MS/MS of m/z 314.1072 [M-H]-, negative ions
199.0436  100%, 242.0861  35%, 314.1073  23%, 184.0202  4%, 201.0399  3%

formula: C14H21NO5S
fragments: 242.0861 C11H16NO3S-; 199.0436 C9H11O3S-
smiles: c1(OC)c(C)cc(S(=O)(=O)N(CC)C(C)C(=O)O)cc1C
instrument: Bruker timsTOF Pro 2
collision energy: 20 eV
ccs: 172.9
